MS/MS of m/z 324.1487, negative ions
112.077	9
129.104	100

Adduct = [M-H]-
Candidate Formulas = C16H24ClN3O2 (+0.8 ppm), C11H25Cl2N7 (+3.5 ppm), C12H20ClN9 (+9.1 ppm), C19H20FN3O (-9.4 ppm); 31 CHNOPSFCl formulas within 10 ppm
Formula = C16H24ClN3O2
Fragments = 129.104 C6H13N2O-, 112.077 C6H10NO-
Smiles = CCCNC(=O)C(C)NC(=O)NC(CC)c1ccc(Cl)cc1
Instrument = Bruker timsTOF Pro 2
Collision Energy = 40 eV
Ccs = 180.2
